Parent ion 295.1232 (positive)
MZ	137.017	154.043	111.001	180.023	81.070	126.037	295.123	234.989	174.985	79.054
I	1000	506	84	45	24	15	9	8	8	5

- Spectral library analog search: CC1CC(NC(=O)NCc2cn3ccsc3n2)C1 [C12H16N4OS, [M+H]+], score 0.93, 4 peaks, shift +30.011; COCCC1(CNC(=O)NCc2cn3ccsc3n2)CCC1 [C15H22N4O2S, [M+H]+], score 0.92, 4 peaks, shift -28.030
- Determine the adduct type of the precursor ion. [M+H]+
- Anyone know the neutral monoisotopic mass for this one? 294.1150
- Which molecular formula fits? C13H18N4O2S
- Peak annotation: 180.023 C7H6N3OS+; 154.043 C6H8N3S+; 137.017 C6H5N2S+
- 2D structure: O=C(NCc1cn2ccsc2n1)NC1CCC(O)CC1
- Which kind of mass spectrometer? Orbitrap ID-X
- Collision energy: merged NCE 20/30/60
